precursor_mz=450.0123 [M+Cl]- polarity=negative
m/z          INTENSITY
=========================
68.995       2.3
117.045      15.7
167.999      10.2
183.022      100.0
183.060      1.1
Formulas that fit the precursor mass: C15H15F5NO3PS (-0.3 ppm), C16H18ClN3O4S2 (+0.4 ppm), C14H18Cl2F2N3O3P (-0.5 ppm); 123 CHNOPSFCl formulas within 5 ppm. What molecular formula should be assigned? C16H18ClN3O4S2. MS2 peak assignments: 117.045 C7H5N2-. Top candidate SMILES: c12ccccc1N(C)S(=O)(=O)N2CCNS(=O)(=O)Cc1ccc(Cl)cc1. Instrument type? Orbitrap ID-X. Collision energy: NCE 60.
